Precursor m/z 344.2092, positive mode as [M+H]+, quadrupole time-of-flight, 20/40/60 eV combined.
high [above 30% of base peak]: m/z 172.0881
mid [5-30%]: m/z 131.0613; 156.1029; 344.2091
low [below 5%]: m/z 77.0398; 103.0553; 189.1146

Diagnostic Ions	77.0398 = phenyl
Formula	C18H25N5O2
Rdbe	9
Groups	amide, benzene ring
Smiles	Cc1nc(C(NC(=O)CCNC(=O)C(C)(C)C)c2ccccc2)n[nH]1
Name	2,2-dimethyl-N-(2-{[(5-methyl-1H-1,2,4-triazol-3-yl)(phenyl)methyl]carbamoyl}ethyl)propanamide
